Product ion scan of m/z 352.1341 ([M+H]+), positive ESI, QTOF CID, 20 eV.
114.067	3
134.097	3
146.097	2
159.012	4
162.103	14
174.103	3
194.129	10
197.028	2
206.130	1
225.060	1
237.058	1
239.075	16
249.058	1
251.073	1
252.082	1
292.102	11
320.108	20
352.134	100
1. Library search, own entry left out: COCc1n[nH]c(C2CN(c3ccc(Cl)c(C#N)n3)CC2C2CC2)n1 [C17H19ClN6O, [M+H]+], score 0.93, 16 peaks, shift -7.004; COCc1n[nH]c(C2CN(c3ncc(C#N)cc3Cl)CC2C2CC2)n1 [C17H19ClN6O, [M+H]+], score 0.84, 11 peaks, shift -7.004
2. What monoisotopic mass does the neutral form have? 351.1262
3. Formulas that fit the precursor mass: C16H19ClFN5O (+1.7 ppm), C16H27ClFNS2 (+3.1 ppm), C19H17F4NO (+6.3 ppm); 75 CHNOPSFCl formulas within 10 ppm
4. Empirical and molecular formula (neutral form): C16H19ClFN5O
5. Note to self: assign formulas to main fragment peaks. 320.108 C15H16ClFN5+, 239.075 C12H13ClFN2+, 194.129 C10H16N3O+
6. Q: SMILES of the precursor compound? COCc1n[nH]c(C2CN(c3ncc(Cl)cc3F)CC2C2CC2)n1
